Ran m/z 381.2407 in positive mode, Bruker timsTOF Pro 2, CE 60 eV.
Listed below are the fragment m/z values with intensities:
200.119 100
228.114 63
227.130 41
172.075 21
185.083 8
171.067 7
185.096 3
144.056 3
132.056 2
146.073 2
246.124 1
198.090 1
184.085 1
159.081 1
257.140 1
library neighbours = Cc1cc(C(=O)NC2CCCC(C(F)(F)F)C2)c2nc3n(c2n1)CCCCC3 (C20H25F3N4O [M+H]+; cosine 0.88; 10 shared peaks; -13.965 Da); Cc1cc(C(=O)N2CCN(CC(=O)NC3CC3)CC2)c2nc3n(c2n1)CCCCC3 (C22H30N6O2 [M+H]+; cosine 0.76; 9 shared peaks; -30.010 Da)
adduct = [M+H]+
formula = C21H28N6O
fragments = 228.114 C13H14N3O+; 227.130 C13H15N4+; 200.119 C12H14N3+
rdbe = 11
groups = amide, pyridine, imidazole
smiles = Cc1cc(C(=O)NCC(C)Cn2ccnc2C)c2nc3n(c2n1)CCCCC3
